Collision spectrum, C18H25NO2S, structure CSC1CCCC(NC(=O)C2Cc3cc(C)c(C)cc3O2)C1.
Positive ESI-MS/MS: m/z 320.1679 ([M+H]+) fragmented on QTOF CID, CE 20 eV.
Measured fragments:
STRONG (> 30 %): [272.165]
MEDIUM (5–30 %): [81.071	129.074	147.081	192.103	320.168]
WEAK (≤ 5 %): [98.097	146.100]
Collision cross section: 181.2
